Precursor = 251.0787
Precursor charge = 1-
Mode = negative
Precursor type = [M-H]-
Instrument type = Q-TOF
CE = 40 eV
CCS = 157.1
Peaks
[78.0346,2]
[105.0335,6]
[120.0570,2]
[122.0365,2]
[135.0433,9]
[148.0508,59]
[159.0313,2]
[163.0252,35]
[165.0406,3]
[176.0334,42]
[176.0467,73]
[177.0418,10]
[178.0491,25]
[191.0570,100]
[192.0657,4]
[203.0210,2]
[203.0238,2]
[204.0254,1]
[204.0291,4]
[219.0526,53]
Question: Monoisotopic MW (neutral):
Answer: 252.0859
Question: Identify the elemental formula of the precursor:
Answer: C10H11N4O4-
Question: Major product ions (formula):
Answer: 219.0526 C9H7N4O3-; 191.0570 C8H7N4O2-; 177.0418 C7H5N4O2-; 176.0467 C8H6N3O2-; 163.0252 C6H3N4O2-
Question: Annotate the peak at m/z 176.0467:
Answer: C8H6N3O2-
Question: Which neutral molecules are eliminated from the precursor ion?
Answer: CH4O (methanol) to 219.0526, C3H6O2 (C3H6O2 (methyl acetate or propionic acid)) to 177.0418, C4H8O2 (C4H8O2) to 163.0252
Question: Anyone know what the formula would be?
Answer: C10H12N4O4
Question: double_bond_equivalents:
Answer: 7
Question: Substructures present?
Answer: ester; methoxy; imidazole; pyrimidine
Question: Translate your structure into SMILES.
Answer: COC(=O)CCc1nc2c([nH]1)c(=O)[nH]c(=O)n2C
